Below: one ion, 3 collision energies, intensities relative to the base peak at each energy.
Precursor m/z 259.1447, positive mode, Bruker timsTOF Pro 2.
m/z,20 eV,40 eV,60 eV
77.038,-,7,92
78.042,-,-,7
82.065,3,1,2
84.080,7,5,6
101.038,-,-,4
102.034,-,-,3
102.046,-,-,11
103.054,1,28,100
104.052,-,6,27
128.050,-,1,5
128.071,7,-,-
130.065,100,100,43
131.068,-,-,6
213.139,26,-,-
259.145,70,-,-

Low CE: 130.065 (C9H8N+) most intense. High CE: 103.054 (C8H7+) most intense.
1. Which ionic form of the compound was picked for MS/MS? [M+H]+
2. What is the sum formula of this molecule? C15H18N2O2
3. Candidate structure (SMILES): N#Cc1cc(CN2CCCC2(C)C(=O)O)ccc1C
4. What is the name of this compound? 1-[(3-cyano-4-methylphenyl)methyl]-2-methylpyrrolidine-2-carboxylic acid
